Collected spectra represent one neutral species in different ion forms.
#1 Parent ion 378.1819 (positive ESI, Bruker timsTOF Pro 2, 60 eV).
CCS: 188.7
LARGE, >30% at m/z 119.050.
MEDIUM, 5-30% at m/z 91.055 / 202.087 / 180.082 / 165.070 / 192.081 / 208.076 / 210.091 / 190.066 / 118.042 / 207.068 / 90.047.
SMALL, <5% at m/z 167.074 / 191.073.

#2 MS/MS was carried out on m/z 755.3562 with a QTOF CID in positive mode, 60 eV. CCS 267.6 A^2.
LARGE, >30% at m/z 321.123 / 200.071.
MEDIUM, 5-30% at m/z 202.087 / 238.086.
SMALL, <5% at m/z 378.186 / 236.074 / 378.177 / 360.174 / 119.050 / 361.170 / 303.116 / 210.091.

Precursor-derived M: 377.1746 from 378.1819 as [M+H]+; 377.1745 from 755.3562 as [2M+H]+.
{"formula": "C22H23N3O3", "fragments": "from the [M+H]+ precursor, 202.087 C12H12NO2+; 192.081 C14H10N+; 180.082 C13H10N+; 119.050 C8H7O+; 91.055 C7H7+", "smiles": "O=C(Nc1cccc(C(=O)NC2CC2)c1)c1cccc(CN2CCCC2=O)c1", "name": "N-cyclopropyl-3-{3-[(2-oxopyrrolidin-1-yl)methyl]benzamido}benzamide"}
